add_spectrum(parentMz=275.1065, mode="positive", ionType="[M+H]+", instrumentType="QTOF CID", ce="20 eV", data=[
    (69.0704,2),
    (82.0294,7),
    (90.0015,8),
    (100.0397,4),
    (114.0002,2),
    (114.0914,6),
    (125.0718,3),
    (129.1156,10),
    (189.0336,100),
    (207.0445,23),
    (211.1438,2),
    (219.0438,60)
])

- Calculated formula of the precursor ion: C11H19N2O4S+
- State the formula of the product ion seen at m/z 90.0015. C2H4NOS+
- Which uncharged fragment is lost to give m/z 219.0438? C4H8
- Molecular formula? C11H18N2O4S
- Which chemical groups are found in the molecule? sulfonamide, morpholine
- Structure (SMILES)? CC(C)C1CN(S(=O)(=O)Cc2ccon2)CCO1
